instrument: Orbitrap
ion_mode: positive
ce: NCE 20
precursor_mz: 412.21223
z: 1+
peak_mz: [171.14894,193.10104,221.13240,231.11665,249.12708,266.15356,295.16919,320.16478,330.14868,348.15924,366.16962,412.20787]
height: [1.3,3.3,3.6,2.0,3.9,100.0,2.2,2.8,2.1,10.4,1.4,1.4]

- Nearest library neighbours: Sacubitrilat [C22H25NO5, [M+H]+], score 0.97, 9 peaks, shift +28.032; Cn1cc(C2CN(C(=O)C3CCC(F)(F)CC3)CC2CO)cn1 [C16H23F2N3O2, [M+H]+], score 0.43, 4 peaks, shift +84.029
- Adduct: [M+H]+
- Molecular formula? C24H29NO5
- Interpreted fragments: 348.15924 C22H22NO3+, 266.15356 C18H20NO+, 249.12708 C18H17O+, 221.13240 C17H17+, 193.10104 C15H13+
- What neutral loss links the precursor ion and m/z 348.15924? C2H8O2
- Please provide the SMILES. CCOC(=O)C(C)CC(Cc1ccc(-c2ccccc2)cc1)NC(=O)CCC(=O)O
- What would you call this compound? Sacubitril
